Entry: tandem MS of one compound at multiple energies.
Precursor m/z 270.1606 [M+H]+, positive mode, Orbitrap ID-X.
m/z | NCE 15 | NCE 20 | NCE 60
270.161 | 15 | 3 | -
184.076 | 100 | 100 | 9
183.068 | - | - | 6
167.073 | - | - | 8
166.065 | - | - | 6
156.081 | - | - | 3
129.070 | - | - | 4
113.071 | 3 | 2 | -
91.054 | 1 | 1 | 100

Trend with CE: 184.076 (C12H10NO+) dominant early, 91.054 (C7H7+) dominant late.
Question: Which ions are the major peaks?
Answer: 184.076 C12H10NO+, 91.054 C7H7+
Question: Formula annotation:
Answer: C16H19N3O
Question: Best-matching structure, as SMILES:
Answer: O=C(c1cccn1Cc1ccccc1)N1CCNCC1
